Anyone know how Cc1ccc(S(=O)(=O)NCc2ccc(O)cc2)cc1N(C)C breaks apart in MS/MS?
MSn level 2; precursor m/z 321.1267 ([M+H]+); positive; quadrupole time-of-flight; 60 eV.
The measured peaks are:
| m/z | rel. int. | ion |
|---|---|---|
| 77.039 | 61 | C6H5+ |
| 91.055 | 40 | C7H7+ |
| 93.070 | 24 | C7H9+ |
| 106.066 | 66 | C7H8N+ |
| 107.049 | 85 | C7H7O+ |
| 118.066 | 24 | C8H8N+ |
| 120.081 | 100 | C8H10N+ |
| 121.076 | 73 |  |
| 122.061 | 62 | C7H8NO+ |
| 185.039 | 82 |  |
| 199.054 | 50 | C8H11N2O2S+ |
| 200.061 | 65 | C8H12N2O2S+ |
